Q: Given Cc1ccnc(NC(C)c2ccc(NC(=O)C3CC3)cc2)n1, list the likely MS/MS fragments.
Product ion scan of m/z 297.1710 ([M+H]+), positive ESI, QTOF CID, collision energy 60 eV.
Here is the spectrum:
136.0870  3 [C7H10N3+]
120.0813  100 [C8H10N+]
119.0730  6 [C8H9N+]
118.0653  7 [C8H8N+]
110.0718  15 [C5H8N3+]
103.0547  26 [C8H7+]
94.0650  7 [C6H8N+]
93.0701  6
93.0576  8 [C6H7N+]
93.0450  10 [C5H5N2+]
92.0494  2 [C6H6N+]
91.0545  5 [C7H7+]
77.0388  9 [C6H5+]
69.0341  3 [C4H5O+]
Ion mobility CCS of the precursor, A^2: 174.8
